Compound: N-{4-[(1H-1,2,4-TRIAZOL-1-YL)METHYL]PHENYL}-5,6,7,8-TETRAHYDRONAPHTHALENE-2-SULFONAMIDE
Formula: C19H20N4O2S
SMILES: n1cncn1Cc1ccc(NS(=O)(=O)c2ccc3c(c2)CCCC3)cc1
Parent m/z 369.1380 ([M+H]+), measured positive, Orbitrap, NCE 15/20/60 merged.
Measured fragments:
strong (>30%): 159.0913 300.1055 [C17H18NO2S+]
medium (5-30%): 91.0538 [C7H7+] 129.0695 [C10H9+] 131.0853 [C10H11+] 149.0957
weak (<5%): 116.0616 [C9H8+] 195.0476 [C10H11O2S+] 236.1434
